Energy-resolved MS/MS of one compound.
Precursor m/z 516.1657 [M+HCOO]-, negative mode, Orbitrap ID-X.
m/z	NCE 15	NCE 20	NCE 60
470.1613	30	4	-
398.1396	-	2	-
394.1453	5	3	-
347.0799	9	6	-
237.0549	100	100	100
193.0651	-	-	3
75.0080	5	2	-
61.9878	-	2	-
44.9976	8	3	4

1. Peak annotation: 470.1613 C28H24NO6-; 237.0549 C15H9O3-
2. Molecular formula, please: C28H25NO6
3. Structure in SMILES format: COC(=O)C(Cc1ccccc1)NC(=O)C(C)Oc1ccc2c(-c3ccccc3)cc(=O)oc2c1
4. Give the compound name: EiM07-19709
